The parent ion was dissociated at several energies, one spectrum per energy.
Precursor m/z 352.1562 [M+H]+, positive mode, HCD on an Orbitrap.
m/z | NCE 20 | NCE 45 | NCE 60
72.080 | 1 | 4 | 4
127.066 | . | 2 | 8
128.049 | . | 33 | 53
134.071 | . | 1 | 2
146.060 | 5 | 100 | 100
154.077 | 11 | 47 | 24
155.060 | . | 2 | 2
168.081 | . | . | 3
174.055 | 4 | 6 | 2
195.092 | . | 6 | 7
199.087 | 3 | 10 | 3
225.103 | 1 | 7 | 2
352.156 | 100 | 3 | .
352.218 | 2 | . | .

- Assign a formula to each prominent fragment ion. 154.077 C7H9FN3+; 128.049 C9H6N+
- Neutral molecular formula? C19H18FN5O
- Annotated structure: Cc1ncnc(N2CCN(C(=O)c3nccc4ccccc34)CC2)c1F
